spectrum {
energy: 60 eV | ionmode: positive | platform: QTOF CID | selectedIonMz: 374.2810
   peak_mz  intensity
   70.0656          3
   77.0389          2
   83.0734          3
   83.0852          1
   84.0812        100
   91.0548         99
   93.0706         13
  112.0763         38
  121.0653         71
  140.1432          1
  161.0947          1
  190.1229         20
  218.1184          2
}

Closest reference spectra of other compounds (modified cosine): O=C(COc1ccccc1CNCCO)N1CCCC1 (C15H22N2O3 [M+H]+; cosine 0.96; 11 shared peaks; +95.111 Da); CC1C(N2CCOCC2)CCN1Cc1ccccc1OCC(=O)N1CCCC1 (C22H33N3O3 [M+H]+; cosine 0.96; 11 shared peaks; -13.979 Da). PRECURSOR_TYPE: [M+H]+. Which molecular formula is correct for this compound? C22H35N3O2. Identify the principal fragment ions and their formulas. 190.1229 C12H16NO+; 121.0653 C8H9O+; 112.0763 C6H10NO+; 93.0706 C7H9+; 91.0548 C7H7+; 84.0812 C5H10N+; 83.0734 C5H9N+. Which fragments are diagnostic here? 91.0548 = benzyl/tropylium; 84.0812 = tetrahydropyridinium (piperidine type); 70.0656 = pyrrolinium (proline/pyrrolidine immonium). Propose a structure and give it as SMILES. CC1(C)CC(NCc2ccccc2OCC(=O)N2CCCC2)CC(C)(C)N1.
